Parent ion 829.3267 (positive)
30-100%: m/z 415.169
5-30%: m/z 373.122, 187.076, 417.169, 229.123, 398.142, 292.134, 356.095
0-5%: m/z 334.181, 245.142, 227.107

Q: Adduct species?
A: [2M+H]+
Q: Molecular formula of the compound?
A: C22H26N2O4S
Q: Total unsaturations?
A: 11
Q: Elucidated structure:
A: CC(C)c1ccc2c(c1)C1(CCO2)CC1C(=O)NCc1ccc(S(N)(=O)=O)cc1
Q: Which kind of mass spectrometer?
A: Bruker timsTOF Pro 2
Q: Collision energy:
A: stepped 20/40/60 eV
Q: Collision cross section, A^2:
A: 270.4
